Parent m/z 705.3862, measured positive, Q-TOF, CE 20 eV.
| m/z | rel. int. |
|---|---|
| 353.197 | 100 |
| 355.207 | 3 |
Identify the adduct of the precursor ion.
[2M+H]+
What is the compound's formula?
C20H24N4O2
Which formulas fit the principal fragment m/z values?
353.197 C20H25N4O2+
